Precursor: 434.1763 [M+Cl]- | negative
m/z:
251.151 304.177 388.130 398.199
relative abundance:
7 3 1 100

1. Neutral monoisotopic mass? 399.2071
2. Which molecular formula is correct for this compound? C21H26FN5O2
3. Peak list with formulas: 398.199 C21H25FN5O2-; 251.151 C12H19N4O2-
4. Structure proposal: CC(=O)NC(Cc1c[nH]c2cc(F)ccc12)C(=O)Nc1cc(CC(C)(C)C)[nH]n1
5. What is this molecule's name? N-[3-(2,2-dimethylpropyl)-1H-pyrazol-5-yl]-2-acetamido-3-(6-fluoro-1H-indol-3-yl)propanamide
6. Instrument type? Orbitrap ID-X
7. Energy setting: NCE 20
